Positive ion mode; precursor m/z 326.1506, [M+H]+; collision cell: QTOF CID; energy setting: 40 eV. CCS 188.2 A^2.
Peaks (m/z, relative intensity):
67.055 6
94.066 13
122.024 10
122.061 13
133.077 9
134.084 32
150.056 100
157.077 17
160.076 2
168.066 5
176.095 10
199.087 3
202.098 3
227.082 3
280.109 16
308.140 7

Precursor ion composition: C18H20N3O3+
Formula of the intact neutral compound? C18H19N3O3
Please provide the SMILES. c1(NC(=O)c2coc(C3CCC3)n2)ccc2c(c1)CCN2C(C)=O
